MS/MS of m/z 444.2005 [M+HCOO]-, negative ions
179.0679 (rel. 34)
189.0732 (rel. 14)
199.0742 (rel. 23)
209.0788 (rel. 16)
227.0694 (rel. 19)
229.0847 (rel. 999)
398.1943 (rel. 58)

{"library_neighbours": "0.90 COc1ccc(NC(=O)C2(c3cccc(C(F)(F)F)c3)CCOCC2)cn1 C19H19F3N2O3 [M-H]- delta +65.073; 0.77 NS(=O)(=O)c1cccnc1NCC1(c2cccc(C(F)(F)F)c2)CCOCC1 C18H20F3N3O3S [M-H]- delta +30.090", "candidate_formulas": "C21H28F3NO3 (+0.4 ppm), C12H31ClN9O2P (-1.0 ppm), C14H31ClFN7OS (+9.9 ppm); 69 CHNOPSFCl formulas within 10 ppm", "formula": "C21H28F3NO3", "neutral_losses": "CH2O2 (formic acid from the adduct) to 398.1943", "groups": "amide, benzene ring, trifluoromethyl", "smiles": "C1CC(C(C)C(=O)NCC2(c3cccc(C(F)(F)F)c3)CCOCC2)CCO1", "instrument": "Bruker timsTOF Pro 2", "collision_energy": "40 eV", "ccs": "200.3"}
